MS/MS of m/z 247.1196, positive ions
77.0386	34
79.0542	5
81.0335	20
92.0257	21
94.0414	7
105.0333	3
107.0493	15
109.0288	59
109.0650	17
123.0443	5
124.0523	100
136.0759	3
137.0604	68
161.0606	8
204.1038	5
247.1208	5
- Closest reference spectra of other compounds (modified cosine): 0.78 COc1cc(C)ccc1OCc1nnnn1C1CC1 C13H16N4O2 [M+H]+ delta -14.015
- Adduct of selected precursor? [M+H]+
- Chemical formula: C12H14N4O2
- Structure, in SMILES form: c1(COc2ccc(OC)cc2)nnnn1C1CC1
- MS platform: Bruker timsTOF Pro 2
- Energy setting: 20/40/60 eV combined
- CCS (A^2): 157.0
